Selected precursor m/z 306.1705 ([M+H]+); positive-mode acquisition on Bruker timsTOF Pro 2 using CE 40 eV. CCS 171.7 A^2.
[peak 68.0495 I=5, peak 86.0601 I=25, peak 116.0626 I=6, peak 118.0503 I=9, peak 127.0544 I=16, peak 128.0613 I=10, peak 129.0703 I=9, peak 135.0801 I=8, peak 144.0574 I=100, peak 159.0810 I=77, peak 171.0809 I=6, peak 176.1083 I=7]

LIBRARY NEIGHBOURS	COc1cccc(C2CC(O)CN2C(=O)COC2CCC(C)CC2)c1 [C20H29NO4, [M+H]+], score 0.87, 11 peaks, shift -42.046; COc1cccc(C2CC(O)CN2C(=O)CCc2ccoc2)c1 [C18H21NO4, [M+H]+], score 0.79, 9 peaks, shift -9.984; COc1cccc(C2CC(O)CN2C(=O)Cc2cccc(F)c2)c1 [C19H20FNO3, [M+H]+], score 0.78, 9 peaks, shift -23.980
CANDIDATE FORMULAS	C17H23NO4 (+1.7 ppm), C10H20F5N5 (-2.2 ppm), C18H19N5 (-2.7 ppm), C7H22ClF2N9 (-7.4 ppm), C15H22F3NO2 (+9.7 ppm); 18 CHNOPSFCl formulas within 10 ppm
FORMULA	C17H23NO4
FRAGMENTS	159.0810 C11H11O+; 144.0574 C10H8O+; 135.0801 C9H11O+; 129.0703 C10H9+; 128.0613 C10H8+; 127.0544 C10H7+; 118.0503 C4H8NO3+; 86.0601 C4H8NO+
SMILES	COc1cccc(C2CC(O)CN2C(=O)COCC2CC2)c1
